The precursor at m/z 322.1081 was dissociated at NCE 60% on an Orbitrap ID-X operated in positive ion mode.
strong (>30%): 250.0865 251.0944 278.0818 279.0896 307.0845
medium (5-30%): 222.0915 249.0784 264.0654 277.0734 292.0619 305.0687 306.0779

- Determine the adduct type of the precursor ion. [M]+
- Molecular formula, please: C19H16NO4+
- Deduced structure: COc1cc2c(cc1O)CC[n+]1cc3c4c(ccc3cc1-2)OCO4
- Identified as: Groenlandicine
- Taxonomic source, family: Ranunculaceae
